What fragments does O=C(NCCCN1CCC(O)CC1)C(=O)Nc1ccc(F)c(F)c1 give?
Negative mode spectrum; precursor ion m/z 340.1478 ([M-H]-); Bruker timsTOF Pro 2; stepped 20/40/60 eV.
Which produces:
# s (over 30%)
128.0322 340.1481
# m (5 to 30%)
269.1484 88.0188
# w (up to 5%)
108.0249
Collision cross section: 180.5
